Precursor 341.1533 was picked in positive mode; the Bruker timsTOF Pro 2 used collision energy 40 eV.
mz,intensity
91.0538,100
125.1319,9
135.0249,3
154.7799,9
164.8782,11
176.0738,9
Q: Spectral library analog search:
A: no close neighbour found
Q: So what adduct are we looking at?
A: [M+NH4]+
Q: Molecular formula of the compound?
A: C16H21NO4S
Q: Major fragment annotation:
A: 176.0738 C7H14NO2S+, 91.0538 C7H7+
Q: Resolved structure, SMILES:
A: COC(=O)C1C2CCCC2CN1S(=O)(=O)Cc1ccccc1
